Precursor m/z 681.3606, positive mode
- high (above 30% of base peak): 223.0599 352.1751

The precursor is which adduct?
[2M+Na]+
Formula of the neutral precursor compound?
C17H23N5O2
Unsaturation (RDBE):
9
Resolved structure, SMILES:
COCC1CCN(C(=O)Nc2ccnn2Cc2ccccn2)CC1
Common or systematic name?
4-(methoxymethyl)-N-{1-[(pyridin-2-yl)methyl]-1H-pyrazol-5-yl}piperidine-1-carboxamide
Instrument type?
Bruker timsTOF Pro 2
Energy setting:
60 eV
CCS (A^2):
260.9
